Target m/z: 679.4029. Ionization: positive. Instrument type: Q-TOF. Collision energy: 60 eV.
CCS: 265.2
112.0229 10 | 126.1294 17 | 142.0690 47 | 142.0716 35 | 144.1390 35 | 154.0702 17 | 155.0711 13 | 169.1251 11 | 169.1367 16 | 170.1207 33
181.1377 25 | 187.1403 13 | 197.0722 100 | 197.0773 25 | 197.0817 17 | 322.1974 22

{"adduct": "[2M+H]+", "neutral_mass": "339.1980", "formula": "C17H29N3O2S", "smiles": "CC(C)Cc1ncc(CNC(=O)N(C)CC2CCCCC2O)s1"}
